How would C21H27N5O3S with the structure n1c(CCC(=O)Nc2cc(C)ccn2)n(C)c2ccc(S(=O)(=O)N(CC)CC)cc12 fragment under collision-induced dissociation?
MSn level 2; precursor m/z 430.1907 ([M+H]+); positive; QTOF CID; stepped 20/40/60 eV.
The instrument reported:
430.191 201 C21H28N5O3S+
322.124 999
209.039 20
203.082 21
186.080 381
161.072 39 C9H9N2O+
158.085 27 C10H10N2+
145.077 52 C9H9N2+
144.069 32 C9H8N2+
109.077 43 C6H9N2+
